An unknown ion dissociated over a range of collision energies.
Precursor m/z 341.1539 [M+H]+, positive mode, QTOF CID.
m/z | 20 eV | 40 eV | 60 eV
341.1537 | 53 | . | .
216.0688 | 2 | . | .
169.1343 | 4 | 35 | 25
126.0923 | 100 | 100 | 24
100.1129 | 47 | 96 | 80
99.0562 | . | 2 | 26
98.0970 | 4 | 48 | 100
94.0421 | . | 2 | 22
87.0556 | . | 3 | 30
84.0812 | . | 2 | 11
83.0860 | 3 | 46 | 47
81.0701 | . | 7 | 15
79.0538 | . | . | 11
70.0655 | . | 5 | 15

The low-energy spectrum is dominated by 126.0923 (C7H12NO+), the high-energy spectrum by 98.0970 (C6H12N+).
Which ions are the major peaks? 169.1343 C9H17N2O+; 126.0923 C7H12NO+; 100.1129 C6H14N+; 99.0562 C4H7N2O+; 98.0970 C6H12N+; 94.0421 C6H6O+; 87.0556 C3H7N2O+; 84.0812 C5H10N+
Molecular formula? C16H24N2O4S
Propose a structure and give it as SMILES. CC1CCCCN1C(=O)NCCOc1ccc(S(C)(=O)=O)cc1
